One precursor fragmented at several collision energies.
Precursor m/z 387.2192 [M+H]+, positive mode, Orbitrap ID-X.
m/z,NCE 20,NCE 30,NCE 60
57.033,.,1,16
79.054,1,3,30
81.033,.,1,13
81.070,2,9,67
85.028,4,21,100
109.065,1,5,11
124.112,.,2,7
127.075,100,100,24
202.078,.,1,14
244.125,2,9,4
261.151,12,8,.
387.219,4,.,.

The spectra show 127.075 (C7H11O2+) as the strongest signal at low energy, with 85.028 (C4H5O2+) taking its place at high energy.
Which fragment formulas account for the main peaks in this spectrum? 261.151 C14H18FN4+; 202.078 C11H9FN3+; 127.075 C7H11O2+; 109.065 C7H9O+; 85.028 C4H5O2+; 81.070 C6H9+; 81.033 C5H5O+; 79.054 C6H7+
Formula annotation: C21H27FN4O2
Can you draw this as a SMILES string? N#Cc1cnc(N2CCC(C3(NC(=O)CCC4CCCO4)CC3)CC2)c(F)c1
